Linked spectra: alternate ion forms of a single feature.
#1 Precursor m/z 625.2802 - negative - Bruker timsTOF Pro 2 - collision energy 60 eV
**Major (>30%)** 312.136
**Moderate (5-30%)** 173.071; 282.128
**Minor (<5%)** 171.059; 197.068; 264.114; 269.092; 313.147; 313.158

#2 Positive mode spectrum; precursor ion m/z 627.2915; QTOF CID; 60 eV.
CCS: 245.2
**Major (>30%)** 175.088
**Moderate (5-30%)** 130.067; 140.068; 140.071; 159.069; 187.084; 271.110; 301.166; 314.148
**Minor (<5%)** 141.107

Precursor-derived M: 313.1437 from 625.2802 as [2M-H]-, 313.1421 from 627.2915 as [2M+H]+.
FORMULA	C17H19N3O3
FRAGMENTS	from the [2M-H]- precursor, 312.136 C17H18N3O3-; 173.071 C10H9N2O-
SMILES	O=C(NCc1cc(=O)[nH]c2ccccc12)C12CNCC1COC2
